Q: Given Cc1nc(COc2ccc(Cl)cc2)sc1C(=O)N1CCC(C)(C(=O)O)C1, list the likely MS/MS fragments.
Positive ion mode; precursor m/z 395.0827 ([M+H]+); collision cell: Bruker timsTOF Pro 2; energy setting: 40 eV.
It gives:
82.0654=0.039 = C5H8N+;84.0814=0.031 = C5H10N+;96.0812=0.025 = C6H10N+;98.9903=0.043;111.0141=0.048 = C5H5NS+;112.0219=0.444 = C5H6NS+;113.0293=0.142 = C5H7NS+;128.0711=0.294 = C6H10NO2+;130.0864=0.043 = C6H12NO2+;139.0092=0.361;140.0168=0.314 = C6H6NOS+;203.0407=0.022;223.0905=0.066 = C11H15N2OS+;238.0089=0.027 = C11H9ClNOS+;239.0855=0.174 = C11H15N2O2S+;266.0045=0.049 = C12H9ClNO2S+;267.0810=0.099;268.0886=1.000
CCS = 195.9
